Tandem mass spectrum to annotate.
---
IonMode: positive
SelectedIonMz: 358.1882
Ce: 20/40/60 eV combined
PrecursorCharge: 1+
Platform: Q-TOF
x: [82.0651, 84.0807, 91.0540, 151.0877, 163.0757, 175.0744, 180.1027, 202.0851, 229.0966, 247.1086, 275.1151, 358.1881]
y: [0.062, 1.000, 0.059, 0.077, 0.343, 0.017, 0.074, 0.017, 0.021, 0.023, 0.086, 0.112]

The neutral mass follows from [M+H]+ as 358.1882 - 1.0073 = 357.1809 Da.
Got 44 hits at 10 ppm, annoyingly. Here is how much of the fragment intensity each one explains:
C15H24FN5O4 -0.9 ppm, 98%
C16H28N3O4P -2.3 ppm, 98%
C18H23N5O3 +2.3 ppm, 100%
C13H24ClN9O +4.7 ppm, 100%
Tied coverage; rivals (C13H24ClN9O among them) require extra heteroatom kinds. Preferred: C18H23N5O3, +2.3 ppm, RDBE 10.
Fragment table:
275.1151 C13H15N4O3+, loss of C5H9N
180.1027 C10H14NO2+, loss of C8H10N4O
163.0757 C10H11O2+, loss of C8H13N5O
91.0540 C7H7+, loss of C11H17N5O3; benzyl/tropylium
84.0807 C5H10N+, loss of C13H14N4O3; tetrahydropyridinium (piperidine type)
82.0651 C5H8N+, loss of C13H16N4O3
Confirmed: O=C(NCCc1ccc2c(c1)OCCO2)c1cn(C2CCNCC2)nn1 (C18H23N5O3).
